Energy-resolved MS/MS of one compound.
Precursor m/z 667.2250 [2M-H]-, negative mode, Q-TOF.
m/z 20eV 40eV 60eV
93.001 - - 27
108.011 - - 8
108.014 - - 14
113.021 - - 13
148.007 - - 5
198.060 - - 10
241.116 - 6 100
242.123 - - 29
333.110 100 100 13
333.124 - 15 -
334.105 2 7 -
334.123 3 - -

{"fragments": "241.116 C12H15F2N2O-; 113.021 C6H3F2-; 108.014 C2H6NO2S-; 93.001 C2H5O2S-", "formula": "C14H20F2N2O3S", "smiles": "CCS(=O)(=O)NCC(=O)NC(c1ccc(F)c(F)c1)C(C)C"}
